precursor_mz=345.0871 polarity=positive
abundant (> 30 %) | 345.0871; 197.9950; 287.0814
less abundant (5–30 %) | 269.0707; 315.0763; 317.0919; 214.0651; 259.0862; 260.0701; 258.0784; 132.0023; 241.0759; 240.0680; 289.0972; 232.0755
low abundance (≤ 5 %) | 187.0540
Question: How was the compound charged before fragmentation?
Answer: [M+H]+
Question: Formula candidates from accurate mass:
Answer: C20H12N2O4 (+0.3 ppm), C9H17FN4O7S (-1.1 ppm), C13H22Cl2O6 (+1.4 ppm), C13H9FN8O3 (+4.8 ppm); 57 CHNOPSFCl formulas within 5 ppm
Question: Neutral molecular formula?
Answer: C20H12N2O4
Question: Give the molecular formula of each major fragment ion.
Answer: 317.0919 C19H13N2O3+, 315.0763 C19H11N2O3+, 287.0814 C18H11N2O2+, 269.0707 C18H9N2O+, 260.0701 C17H10NO2+, 259.0862 C17H11N2O+, 258.0784 C17H10N2O+, 241.0759 C17H9N2+
Question: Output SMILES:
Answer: N#Cc1c(-c2ccc3c(c2)OCO3)c2c([nH]c1=O)-c1ccccc1OC2
Question: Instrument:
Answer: Orbitrap ID-X, MSn scans merged into one pseudo-MS2
Question: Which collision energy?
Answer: NCE 20/40/45/60 merged
